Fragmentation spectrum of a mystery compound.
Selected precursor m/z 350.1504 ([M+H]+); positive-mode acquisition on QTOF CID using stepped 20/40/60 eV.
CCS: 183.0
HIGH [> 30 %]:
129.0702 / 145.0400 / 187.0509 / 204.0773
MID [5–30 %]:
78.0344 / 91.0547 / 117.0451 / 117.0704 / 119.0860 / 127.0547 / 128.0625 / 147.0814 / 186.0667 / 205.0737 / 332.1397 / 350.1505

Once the [M+H]+ adduct is accounted for, M = 350.1504 - 1.0073 = 349.1431 Da.
Against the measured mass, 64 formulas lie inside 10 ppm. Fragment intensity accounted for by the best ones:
C20H19N3O3 +1.4 ppm, 100%
C15H20ClN7O +3.8 ppm, 100%
C14H20N7O2P +4.3 ppm, 100%
C13H16FN9O2 +5.8 ppm, 98%
Rather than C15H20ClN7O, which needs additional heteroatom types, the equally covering C20H19N3O3 is selected (+1.4 ppm, RDBE 13).
Proposed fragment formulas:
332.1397 C20H18N3O2+, loss of water (H2O)
204.0773 C10H10N3O2+, loss of C10H10O
187.0509 C10H7N2O2+, loss of C10H13NO
145.0400 C8H5N2O+, loss of C12H15NO2
129.0702 C10H9+, loss of C10H11N3O3
128.0625 C10H8+, loss of C10H12N3O3
78.0344 C5H4N+, loss of C15H16N2O3
Interpreted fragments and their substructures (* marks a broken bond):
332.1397 *C1CCc2ccccc2C1NC(=O)c1c(-c2ccccn2)noc1C
204.0773 *NC(=O)c1c(-c2ccccn2)noc1C
187.0509 *C(=O)c1c(-c2ccccn2)noc1C
145.0400 *c1onc(-c2ccccn2)c1*
Compound: Cc1onc(-c2ccccn2)c1C(=O)NC1c2ccccc2CCC1O; Formula: C20H19N3O3
